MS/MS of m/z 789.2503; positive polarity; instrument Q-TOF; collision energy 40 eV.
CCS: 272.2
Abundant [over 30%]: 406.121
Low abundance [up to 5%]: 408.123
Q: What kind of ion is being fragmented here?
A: [2M+Na]+
Q: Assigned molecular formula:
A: C20H21N3O3S
Q: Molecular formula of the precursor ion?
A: C40H42N6NaO6S2+
